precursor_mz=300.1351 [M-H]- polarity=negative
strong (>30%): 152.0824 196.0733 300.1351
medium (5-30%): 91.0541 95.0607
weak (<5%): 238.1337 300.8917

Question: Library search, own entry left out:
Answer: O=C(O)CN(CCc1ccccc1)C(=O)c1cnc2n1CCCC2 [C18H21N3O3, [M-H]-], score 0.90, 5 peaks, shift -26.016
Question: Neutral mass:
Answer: 301.1426
Question: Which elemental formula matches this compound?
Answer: C16H19N3O3
Question: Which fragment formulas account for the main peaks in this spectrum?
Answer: 238.1337 C15H16N3-; 196.0733 C8H10N3O3-; 152.0824 C7H10N3O-; 95.0607 C5H7N2-; 91.0541 C7H7-
Question: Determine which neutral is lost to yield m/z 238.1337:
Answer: CH2O3
Question: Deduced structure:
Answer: c1(CCN(CC(=O)O)C(=O)c2cc(C)n(C)n2)ccccc1
Question: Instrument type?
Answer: Bruker timsTOF Pro 2
Question: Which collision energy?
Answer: 20 eV
Question: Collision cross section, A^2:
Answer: 188.0
